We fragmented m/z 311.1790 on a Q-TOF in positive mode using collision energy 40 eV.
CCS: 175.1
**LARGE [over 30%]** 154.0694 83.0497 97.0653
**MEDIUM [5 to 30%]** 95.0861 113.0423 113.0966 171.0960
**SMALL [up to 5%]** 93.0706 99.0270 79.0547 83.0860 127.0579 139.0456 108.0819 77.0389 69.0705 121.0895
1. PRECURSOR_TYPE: [M+H]+
2. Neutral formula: C16H26N2O2S
3. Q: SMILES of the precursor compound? c1(C(C)(C)C)csc(CNC(=O)C(C)C2CCOCC2)n1
